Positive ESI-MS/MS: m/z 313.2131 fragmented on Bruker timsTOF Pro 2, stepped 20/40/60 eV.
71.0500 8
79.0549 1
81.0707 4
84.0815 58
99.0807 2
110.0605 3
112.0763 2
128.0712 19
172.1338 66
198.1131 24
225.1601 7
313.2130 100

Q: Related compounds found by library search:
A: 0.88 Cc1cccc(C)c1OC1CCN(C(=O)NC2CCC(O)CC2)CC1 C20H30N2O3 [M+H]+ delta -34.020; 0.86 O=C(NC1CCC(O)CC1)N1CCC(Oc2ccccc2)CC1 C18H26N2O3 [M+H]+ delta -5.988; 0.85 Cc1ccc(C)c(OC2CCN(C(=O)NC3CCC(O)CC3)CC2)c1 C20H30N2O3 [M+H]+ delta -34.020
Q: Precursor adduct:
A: [M+H]+
Q: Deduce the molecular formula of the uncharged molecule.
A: C16H28N2O4
Q: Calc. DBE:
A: 4
Q: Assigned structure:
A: O=C(NC1CCCOCC1)N1CCC(OC2CCOC2)CC1
